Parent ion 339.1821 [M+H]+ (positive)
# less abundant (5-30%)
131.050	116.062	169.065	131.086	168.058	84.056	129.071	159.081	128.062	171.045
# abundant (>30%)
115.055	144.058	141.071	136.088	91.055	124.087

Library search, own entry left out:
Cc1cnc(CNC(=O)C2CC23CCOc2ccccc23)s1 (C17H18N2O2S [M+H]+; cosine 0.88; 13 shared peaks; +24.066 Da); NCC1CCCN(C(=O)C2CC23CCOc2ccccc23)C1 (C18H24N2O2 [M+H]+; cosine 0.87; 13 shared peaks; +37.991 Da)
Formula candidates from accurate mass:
C19H22N4O2 (+1.6 ppm), C9H20F2N10O2 (+2.8 ppm), C14H23ClN8 (+4.1 ppm), C17H32Cl2O2 (-9.2 ppm); 38 CHNOPSFCl formulas within 10 ppm
Assigned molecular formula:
C19H22N4O2
Which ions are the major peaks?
141.071 C11H9+, 136.088 C7H10N3+, 124.087 C6H10N3+, 115.055 C9H7+, 91.055 C7H7+
Proposed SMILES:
O=C(NCc1nnc(C)n1C1CC1)C1CC12CCOc1ccccc12
Instrument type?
Bruker timsTOF Pro 2
CE:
60 eV
Collision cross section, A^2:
186.0
